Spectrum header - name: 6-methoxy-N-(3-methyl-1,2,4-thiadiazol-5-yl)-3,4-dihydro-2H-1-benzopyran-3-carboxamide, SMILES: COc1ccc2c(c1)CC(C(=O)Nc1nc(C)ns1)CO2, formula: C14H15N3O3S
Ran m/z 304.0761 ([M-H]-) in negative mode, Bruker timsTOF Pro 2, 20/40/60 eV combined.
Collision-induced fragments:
114.0125=714; 134.0368=175; 161.0243=226; 162.0323=784; 177.0561=999; 231.0772=287; 304.0758=924
Collision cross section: 174.3
